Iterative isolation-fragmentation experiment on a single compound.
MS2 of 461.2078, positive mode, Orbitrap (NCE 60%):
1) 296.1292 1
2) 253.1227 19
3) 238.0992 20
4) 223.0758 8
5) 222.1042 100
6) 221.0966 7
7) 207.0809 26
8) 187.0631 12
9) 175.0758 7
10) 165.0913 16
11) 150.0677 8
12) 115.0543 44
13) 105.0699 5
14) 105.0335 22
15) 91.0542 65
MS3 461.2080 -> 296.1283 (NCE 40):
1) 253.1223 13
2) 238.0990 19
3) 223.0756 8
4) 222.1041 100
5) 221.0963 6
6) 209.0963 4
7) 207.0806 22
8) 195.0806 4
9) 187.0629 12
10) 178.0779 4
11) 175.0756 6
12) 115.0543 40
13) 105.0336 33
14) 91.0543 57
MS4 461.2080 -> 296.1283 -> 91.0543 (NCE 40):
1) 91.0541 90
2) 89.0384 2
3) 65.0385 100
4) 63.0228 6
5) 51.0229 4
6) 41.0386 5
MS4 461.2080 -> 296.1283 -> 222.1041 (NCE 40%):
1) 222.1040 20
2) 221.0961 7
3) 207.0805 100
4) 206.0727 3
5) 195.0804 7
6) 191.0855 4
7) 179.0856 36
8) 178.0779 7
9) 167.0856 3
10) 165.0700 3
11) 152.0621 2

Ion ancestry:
C27H29N2O5+ -(C9H11NO2)-> C18H18NO3+ -(C11H11NO3)-> C7H7+
C27H29N2O5+ -(C9H11NO2)-> C18H18NO3+ -(C2H4NO2)-> C16H14O+
{"adduct": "[M+H]+", "formula": "C27H28N2O5", "smiles": "COc1cc2c(cc1OC)C(c1ccccc1)N(C(=O)NC(Cc1ccccc1)C(=O)O)CC2"}
